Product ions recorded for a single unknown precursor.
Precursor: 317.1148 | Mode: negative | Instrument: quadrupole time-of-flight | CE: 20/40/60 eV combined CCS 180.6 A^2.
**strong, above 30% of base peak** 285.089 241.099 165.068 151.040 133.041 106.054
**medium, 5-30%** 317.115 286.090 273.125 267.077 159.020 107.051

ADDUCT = [M-H]-
FORMULA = C16H18N2O5
SMILES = COC(=O)Nc1cccc(NC(=O)C2CC=CCC2C(=O)O)c1
NAME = 6-({3-[(methoxycarbonyl)amino]phenyl}carbamoyl)cyclohex-3-ene-1-carboxylic acid
